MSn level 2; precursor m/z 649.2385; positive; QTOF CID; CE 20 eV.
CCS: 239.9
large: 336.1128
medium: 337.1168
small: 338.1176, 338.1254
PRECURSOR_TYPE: [2M+Na]+
What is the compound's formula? C14H17F2N3O3
Give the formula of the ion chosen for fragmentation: C28H34F4N6NaO6+
